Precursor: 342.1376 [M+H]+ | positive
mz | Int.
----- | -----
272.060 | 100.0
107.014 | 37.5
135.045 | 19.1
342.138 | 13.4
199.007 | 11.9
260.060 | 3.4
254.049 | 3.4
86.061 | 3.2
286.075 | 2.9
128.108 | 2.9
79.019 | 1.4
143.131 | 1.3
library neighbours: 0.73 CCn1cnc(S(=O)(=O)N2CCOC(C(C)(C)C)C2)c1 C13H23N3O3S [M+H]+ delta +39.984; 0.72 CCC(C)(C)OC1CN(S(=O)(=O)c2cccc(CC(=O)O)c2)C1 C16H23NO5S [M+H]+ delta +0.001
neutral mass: 341.1297
formula: C16H23NO5S
fragments: 272.060 C11H14NO5S+, 260.060 C10H14NO5S+, 199.007 C8H7O4S+, 135.045 C8H7O2+, 107.014 C6H3O2+
rdbe: 6
groups: sulfonamide; benzene ring; morpholine
name: 2-tert-butyl-4-(2,3-dihydro-1,4-benzodioxine-5-sulfonyl)morpholine
smiles: CC(C)(C)C1CN(S(=O)(=O)c2cccc3c2OCCO3)CCO1
instrument: Bruker timsTOF Pro 2
collision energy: 20/40/60 eV combined
ccs: 175.0
